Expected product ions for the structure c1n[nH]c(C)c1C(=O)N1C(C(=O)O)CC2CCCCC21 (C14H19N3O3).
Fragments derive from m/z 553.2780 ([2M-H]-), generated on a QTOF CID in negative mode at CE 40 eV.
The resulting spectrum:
short, ≤ 5 %: m/z 258.123 [C14H16N3O2-]
medium, 5–30 %: m/z 168.103 [C9H14NO2-]; 232.146 [C13H18N3O-]
tall, > 30 %: m/z 276.136 [C14H18N3O3-]
